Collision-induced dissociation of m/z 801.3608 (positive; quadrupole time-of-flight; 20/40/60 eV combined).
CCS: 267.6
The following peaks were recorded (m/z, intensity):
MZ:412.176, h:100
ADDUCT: [2M+Na]+
FORMULA: C22H23N5O2
PRECURSOR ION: C44H46N10NaO4+
